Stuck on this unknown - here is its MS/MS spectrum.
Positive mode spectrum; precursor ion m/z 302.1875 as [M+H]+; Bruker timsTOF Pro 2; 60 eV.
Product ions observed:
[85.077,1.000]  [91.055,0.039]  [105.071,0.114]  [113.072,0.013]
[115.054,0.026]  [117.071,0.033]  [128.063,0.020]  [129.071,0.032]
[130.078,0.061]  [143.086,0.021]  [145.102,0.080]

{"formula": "C17H23N3O2", "name": "1-{2-[2-(2-methylphenyl)pyrrolidin-1-yl]-2-oxoethyl}piperazin-2-one", "smiles": "Cc1ccccc1C1CCCN1C(=O)CN1CCNCC1=O"}
